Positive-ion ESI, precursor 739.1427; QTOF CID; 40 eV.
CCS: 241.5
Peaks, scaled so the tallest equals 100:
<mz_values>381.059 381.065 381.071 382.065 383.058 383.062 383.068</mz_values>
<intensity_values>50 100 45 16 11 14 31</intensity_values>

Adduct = [2M+Na]+
Formula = C15H19ClN2O4S
Precursor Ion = C30H38Cl2N4NaO8S2+
